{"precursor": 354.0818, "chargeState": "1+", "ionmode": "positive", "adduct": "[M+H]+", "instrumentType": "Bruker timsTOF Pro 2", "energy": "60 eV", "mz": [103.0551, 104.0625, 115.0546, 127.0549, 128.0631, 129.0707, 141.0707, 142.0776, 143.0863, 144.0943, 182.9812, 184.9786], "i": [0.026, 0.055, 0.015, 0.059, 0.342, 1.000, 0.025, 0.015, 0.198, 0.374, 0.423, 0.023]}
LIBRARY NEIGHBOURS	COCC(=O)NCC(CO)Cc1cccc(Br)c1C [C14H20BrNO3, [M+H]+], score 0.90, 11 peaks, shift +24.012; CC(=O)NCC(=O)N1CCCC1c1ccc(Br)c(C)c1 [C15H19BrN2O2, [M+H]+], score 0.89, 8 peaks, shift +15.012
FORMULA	C15H20BrN3O2
NAME	{3-[2-(4-bromo-3-methylphenyl)pyrrolidin-1-yl]propanoyl}urea
SMILES	Cc1cc(C2CCCN2CCC(=O)NC(N)=O)ccc1Br
